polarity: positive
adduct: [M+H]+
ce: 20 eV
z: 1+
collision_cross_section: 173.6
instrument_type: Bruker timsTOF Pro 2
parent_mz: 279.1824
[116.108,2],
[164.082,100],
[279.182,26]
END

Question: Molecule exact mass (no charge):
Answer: 278.1743
Question: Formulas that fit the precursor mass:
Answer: C11H23FN4O3 (-1.1 ppm), C14H22N4O2 (+3.0 ppm), C9H23ClN8 (+6.1 ppm), C13H26O6 (+7.9 ppm); 9 CHNOPSFCl formulas within 10 ppm
Question: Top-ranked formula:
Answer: C14H22N4O2
Question: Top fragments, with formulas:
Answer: 164.082 C8H10N3O+
Question: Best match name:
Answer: N-[6-(dimethylamino)pyridin-3-yl]-2,6-dimethylmorpholine-4-carboxamide
Question: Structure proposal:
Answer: c1cc(N(C)C)ncc1NC(=O)N1CC(C)OC(C)C1
